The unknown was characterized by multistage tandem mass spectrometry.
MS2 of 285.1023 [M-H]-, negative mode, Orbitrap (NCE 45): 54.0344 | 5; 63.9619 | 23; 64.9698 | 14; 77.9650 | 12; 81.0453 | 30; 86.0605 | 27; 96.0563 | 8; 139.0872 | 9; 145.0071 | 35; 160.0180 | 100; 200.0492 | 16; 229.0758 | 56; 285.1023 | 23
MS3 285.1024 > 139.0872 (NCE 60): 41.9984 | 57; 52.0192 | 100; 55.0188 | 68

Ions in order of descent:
C11H17N4O3S- -(C4H6N2O2S)-> C7H11N2O-
- Formula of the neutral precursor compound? C11H18N4O3S
- Translate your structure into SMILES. n1ccc(S(=O)(=O)NC2CCN(C(=O)CC)C2)n1C
